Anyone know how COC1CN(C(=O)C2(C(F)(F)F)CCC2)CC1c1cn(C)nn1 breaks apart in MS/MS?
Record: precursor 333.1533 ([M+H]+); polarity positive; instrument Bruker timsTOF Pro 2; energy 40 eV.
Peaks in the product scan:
over 30% at m/z 103.0364 123.0426.
5 to 30% at m/z 77.0209 83.0303 122.0849 107.0613 94.0664 121.0771.
up to 5% at m/z 245.0901 151.0378 111.0691 80.0505 96.0820 126.0928.
CCS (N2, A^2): 166.9
